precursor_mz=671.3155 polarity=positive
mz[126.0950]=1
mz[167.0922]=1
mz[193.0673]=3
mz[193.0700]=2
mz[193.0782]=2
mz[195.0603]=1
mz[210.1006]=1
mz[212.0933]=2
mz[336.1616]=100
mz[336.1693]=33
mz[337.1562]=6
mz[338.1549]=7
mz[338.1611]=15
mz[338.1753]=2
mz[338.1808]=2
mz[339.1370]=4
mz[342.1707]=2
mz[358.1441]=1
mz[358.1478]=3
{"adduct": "[2M+H]+", "formula": "C18H25NO3S", "precursor_ion": "C36H51N2O6S2+", "fragments": "336.1616 C18H26NO3S+", "rdbe": "7", "smiles": "O=C(NC1CCC(C(=O)O)CC1)c1csc(C2CCCCC2)c1", "instrument": "Bruker timsTOF Pro 2", "collision_energy": "40 eV", "ccs": "280.0"}
